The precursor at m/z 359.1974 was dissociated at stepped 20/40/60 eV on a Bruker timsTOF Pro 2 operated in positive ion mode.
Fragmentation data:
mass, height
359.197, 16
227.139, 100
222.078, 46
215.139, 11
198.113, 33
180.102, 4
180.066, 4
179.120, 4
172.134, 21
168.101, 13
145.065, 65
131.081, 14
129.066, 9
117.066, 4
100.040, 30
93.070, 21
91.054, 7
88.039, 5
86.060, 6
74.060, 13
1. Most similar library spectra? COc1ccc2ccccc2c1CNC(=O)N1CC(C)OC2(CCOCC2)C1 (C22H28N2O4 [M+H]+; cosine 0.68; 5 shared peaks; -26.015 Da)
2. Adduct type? [M+H]+
3. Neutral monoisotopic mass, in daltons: 358.1893
4. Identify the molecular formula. C20H26N2O4
5. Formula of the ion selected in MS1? C20H27N2O4+
6. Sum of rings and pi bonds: 9
7. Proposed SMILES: Cc1oc2ccccc2c1CNC(=O)N1CCOC2(CCOCC2)CC1
8. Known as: N-[(2-methyl-1-benzofuran-3-yl)methyl]-3,7-dioxa-10-azaspiro[5.6]dodecane-10-carboxamide
